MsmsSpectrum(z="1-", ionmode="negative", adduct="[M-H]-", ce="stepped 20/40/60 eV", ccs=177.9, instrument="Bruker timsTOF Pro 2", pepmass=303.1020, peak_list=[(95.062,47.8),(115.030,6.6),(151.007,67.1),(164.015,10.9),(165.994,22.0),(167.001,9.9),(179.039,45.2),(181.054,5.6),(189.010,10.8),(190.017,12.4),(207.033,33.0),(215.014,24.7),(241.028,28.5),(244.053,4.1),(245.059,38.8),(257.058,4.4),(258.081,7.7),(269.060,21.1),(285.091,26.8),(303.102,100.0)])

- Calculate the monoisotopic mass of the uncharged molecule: 304.1091
- Precursor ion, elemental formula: C15H16ClN4O-
- Annotate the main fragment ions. 285.091 C15H14ClN4-, 245.059 C12H10ClN4-, 241.028 C12H6ClN4-, 215.014 C10H4ClN4-, 207.033 C10H8ClN2O-, 179.039 C9H8ClN2-, 151.007 C7H4ClN2-, 95.062 C5H7N2-
- Annotation, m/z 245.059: C12H10ClN4-
- What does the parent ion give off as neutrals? H2O (water) to 285.091
- Write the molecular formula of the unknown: C15H17ClN4O
- RDBE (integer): 9
- Groups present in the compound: amide, aniline nitrogen, benzene ring, pyrazole, aryl chloride
- Annotation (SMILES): CCn1cc(C(=O)Nc2cc(Cl)ccc2NC2CC2)cn1
